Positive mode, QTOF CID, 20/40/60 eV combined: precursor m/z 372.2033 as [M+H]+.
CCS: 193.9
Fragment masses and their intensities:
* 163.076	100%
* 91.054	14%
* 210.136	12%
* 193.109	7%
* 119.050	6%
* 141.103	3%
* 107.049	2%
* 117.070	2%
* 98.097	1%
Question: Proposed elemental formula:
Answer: C19H25N5O3
Question: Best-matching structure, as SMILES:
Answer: CC(NC(=O)N1CCCC(Cn2ccnn2)C1)c1ccc2c(c1)OCCO2
